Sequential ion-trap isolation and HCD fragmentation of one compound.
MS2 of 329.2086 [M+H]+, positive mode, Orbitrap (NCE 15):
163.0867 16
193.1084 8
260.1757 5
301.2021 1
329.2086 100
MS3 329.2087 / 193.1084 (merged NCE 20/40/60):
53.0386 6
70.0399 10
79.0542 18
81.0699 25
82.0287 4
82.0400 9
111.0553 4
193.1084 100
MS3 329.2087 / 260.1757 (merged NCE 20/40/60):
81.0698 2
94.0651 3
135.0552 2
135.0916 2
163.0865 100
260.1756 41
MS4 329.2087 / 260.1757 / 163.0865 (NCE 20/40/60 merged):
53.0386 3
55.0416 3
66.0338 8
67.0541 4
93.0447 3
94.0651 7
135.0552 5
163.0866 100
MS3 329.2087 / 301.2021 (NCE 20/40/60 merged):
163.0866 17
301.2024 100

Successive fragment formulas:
C17H25N6O+, minus C8H12N2 gives C9H13N4O+
C17H25N6O+, minus C2H3N3 gives C15H22N3O+, minus C6H11N gives C9H11N2O+
C17H25N6O+, minus N2 gives C17H25N4O+
{"formula": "C17H24N6O", "smiles": "Cn1nc2c(c1C(=O)N1CCCC(Cn3ccnn3)C1)CCCC2"}
